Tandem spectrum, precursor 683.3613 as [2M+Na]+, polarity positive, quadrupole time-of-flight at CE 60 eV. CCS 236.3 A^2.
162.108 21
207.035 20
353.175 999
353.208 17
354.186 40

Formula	C18H23FN4O
Rdbe	9
